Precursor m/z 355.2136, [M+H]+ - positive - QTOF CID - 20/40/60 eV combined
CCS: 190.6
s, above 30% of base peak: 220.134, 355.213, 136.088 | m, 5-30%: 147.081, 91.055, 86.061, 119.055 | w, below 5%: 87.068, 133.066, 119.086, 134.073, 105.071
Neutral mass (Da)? 354.2056. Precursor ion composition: C20H27N4O2+. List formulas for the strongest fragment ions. 220.134 C13H18NO2+, 147.081 C10H11O+, 136.088 C7H10N3+. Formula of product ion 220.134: C13H18NO2+. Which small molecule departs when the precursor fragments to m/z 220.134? C7H9N3. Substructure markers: 91.055 = benzyl/tropylium. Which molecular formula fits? C20H26N4O2. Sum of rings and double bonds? 10. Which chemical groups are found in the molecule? amide; aniline nitrogen; benzene ring; pyrimidine. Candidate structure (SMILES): CCC(Nc1ccnc(C2CC2)n1)c1ccccc1OCC(=O)N(C)C. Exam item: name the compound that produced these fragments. 2-(2-{1-[(2-cyclopropylpyrimidin-4-yl)amino]propyl}phenoxy)-N,N-dimethylacetamide.
